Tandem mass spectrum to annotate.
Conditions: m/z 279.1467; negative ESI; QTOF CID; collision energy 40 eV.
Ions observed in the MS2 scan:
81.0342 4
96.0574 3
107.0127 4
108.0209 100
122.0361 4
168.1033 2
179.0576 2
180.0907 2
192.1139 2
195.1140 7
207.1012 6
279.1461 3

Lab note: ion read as [M-H]-, so M = 279.1467 + 1.0073 = 280.1540 Da.
We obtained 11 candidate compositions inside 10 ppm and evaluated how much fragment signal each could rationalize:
C13H20N4O3 +1.6 ppm, 100%
C11H25N2O4P -4.3 ppm, 90%
C11H17FN8 -7.3 ppm, 83%
C13H20F4N2 -8.2 ppm, 81%
Final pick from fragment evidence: C13H20N4O3, at +1.6 ppm, RDBE 6.
With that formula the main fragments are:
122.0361 C5H4N3O-, loss of C8H15NO2
108.0209 C4H2N3O-, loss of C9H17NO2
107.0127 C6H3O2-, loss of C7H16N4O
96.0574 C4H6N3-, loss of C9H13NO3
81.0342 C5H5O-, loss of C8H14N4O2
For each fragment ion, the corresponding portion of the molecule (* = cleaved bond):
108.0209 *C(=O)Nc1cnn(*)c1
96.0574 *Cn1cc(N*)cn1
81.0342 *C1CCCOC1*
Verdict: 2-methyl-N-{1-[(methylcarbamoyl)methyl]-1H-pyrazol-4-yl}oxane-3-carboxamide, formula C13H20N4O3, SMILES CNC(=O)Cn1cc(NC(=O)C2CCCOC2C)cn1.
